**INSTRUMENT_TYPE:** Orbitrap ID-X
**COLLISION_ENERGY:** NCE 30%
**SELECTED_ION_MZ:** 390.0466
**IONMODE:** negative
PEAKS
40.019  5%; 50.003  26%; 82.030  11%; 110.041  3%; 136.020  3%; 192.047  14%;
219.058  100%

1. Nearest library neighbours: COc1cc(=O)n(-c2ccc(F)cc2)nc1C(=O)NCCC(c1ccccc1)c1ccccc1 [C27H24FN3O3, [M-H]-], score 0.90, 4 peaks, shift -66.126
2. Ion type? [M-H]-
3. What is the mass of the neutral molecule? 391.0535
4. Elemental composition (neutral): C18H12ClF2N3O3
5. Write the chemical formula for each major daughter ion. 219.058 C11H8FN2O2-; 136.020 C7H3FNO-; 110.041 C6H5FN-
6. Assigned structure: COc1cc(=O)n(-c2ccc(F)cc2)nc1C(=O)Nc1ccc(F)c(Cl)c1
